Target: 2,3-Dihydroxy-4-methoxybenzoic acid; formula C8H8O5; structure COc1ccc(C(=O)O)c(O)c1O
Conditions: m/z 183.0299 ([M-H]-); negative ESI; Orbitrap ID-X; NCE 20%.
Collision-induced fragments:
strong (>30%): 124.0159 [C6H4O3-] 168.0056 [C7H4O5-] 183.0290 [C8H7O5-]
